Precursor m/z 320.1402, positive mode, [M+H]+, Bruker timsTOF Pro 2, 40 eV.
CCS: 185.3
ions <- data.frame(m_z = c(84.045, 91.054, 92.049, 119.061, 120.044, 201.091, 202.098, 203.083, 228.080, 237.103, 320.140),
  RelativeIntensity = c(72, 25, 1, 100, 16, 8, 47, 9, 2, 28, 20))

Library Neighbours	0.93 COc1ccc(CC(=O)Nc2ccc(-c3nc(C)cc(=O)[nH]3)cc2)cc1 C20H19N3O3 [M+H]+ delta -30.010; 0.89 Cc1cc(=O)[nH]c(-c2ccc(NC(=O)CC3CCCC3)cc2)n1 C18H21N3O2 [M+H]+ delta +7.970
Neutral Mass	319.1321
Formula	C19H17N3O2
Diagnostic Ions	91.054 = benzyl/tropylium
Rdbe	13
Smiles	c1cc(-c2nc(C)cc(=O)[nH]2)ccc1NC(=O)Cc1ccccc1
